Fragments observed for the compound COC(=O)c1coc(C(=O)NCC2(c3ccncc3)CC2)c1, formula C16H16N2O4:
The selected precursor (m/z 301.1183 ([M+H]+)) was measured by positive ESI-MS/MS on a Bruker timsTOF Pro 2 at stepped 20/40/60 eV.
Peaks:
strong (>30%): 301.120 132.082
medium (5-30%): 153.019 130.066 118.066 117.058 104.050
weak (<5%): 120.993 120.082 115.055 92.998
CCS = 176.0
